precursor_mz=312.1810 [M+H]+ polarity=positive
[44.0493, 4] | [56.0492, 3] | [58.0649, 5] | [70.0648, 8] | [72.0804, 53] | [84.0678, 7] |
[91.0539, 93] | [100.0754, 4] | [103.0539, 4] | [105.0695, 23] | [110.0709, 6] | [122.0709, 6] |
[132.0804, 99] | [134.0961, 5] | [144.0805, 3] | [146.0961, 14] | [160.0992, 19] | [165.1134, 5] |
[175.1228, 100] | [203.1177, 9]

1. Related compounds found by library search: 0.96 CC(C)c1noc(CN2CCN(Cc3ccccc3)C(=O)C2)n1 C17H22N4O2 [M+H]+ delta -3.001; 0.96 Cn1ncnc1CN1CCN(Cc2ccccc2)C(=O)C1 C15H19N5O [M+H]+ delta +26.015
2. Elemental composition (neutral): C17H21N5O
3. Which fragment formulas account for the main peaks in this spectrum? 175.1228 C11H15N2+, 132.0804 C9H10N+, 105.0695 C8H9+, 91.0539 C7H7+, 72.0804 C4H10N+
4. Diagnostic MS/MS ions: 91.0539 = benzyl/tropylium
5. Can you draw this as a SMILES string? n1nc2n(c1CN1CCN(Cc3ccccc3)C(=O)C1)CCC2
6. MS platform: Orbitrap ID-X
7. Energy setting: NCE 60
